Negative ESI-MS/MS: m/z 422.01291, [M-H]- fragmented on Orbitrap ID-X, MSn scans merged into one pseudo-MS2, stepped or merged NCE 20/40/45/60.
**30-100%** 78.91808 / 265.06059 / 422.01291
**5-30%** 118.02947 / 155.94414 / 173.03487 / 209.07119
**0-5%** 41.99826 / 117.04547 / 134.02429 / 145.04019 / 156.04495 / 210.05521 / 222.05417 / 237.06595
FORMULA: C20H14BrN3O3
PRECURSOR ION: C20H13BrN3O3-
FRAGMENTS: 265.06059 C15H9N2O3-, 209.07119 C13H9N2O-, 155.94414 C5H3BrN-, 118.02947 C7H4NO-, 78.91808 Br-
RDBE: 15
SMILES: Cc1cc(NC(=O)c2cncc(Br)c2)cc(-c2nc3ccccc3o2)c1O
NAME: N-[3-(1,3-benzoxazol-2-yl)-4-hydroxy-5-methylphenyl]-5-bromonicotinamide
